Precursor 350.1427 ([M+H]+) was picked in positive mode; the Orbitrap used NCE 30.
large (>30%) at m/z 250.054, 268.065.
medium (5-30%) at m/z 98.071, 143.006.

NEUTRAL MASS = 349.1357
FORMULA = C18H21ClFN3O
RDBE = 9
GROUPS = amide; benzene ring; pyrazole; aryl fluoride; aryl chloride
SMILES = Cc1cc(NC(=O)Cc2ccc(F)c(Cl)c2)n(C2CCCCC2)n1
